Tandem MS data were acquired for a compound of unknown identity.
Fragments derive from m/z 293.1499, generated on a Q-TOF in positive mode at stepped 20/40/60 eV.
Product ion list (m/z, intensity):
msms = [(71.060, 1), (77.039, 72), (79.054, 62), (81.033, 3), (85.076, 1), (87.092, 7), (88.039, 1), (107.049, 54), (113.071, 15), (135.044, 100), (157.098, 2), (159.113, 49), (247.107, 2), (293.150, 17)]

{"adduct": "[M+H]+", "neutral_mass": "292.1423", "fragments": "159.113 C7H15N2O2+; 135.044 C8H7O2+; 113.071 C5H9N2O+; 107.049 C7H7O+; 87.092 C4H11N2+; 81.033 C5H5O+; 79.054 C6H7+; 77.039 C6H5+", "formula": "C15H20N2O4", "smiles": "CCOC(=O)N1CCN(C(=O)C2CC2c2ccco2)CC1"}
